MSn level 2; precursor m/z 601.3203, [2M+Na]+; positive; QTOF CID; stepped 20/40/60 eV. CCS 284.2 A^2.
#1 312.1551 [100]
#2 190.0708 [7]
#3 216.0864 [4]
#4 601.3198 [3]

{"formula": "C13H19N7O", "fragments": "312.1551 C13H19N7NaO+, 216.0864 C8H11N5NaO+, 190.0708 C6H9N5NaO+", "smiles": "n12nc(C(=O)NC(C)c3nccn3CC)nc1NCCC2"}
